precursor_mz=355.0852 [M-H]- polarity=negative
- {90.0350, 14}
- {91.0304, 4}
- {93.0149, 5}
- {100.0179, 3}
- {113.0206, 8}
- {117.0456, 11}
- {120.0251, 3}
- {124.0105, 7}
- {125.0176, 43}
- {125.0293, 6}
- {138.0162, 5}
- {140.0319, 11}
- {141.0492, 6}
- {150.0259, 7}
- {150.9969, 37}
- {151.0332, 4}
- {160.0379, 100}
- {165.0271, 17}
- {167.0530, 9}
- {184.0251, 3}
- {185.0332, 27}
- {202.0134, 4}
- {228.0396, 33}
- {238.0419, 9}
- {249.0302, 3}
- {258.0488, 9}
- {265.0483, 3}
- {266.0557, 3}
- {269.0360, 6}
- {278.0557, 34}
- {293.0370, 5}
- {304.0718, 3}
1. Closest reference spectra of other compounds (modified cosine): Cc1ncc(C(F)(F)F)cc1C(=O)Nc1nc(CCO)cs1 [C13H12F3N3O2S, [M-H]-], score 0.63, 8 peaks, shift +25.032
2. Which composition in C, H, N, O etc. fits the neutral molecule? C15H15F3N4OS
3. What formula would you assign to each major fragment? 185.0332 C8H4F3N2-, 165.0271 C8H3F2N2-, 160.0379 C7H5F3N-, 150.9969 C6H3N2OS-, 140.0319 C7H4F2N-, 125.0176 C5H5N2S-, 117.0456 C7H5N2-, 90.0350 C6H4N-
4. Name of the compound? N-[(6S)-6-amino-4,5,6,7-tetrahydro-1,3-benzothiazol-2-yl]-2-methyl-5-(trifluoromethyl)pyridine-3-carboxamide
5. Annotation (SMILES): Cc1ncc(C(F)(F)F)cc1C(=O)Nc1nc2c(s1)CC(N)CC2
6. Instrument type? Bruker timsTOF Pro 2
7. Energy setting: 60 eV
8. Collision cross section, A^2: 183.0
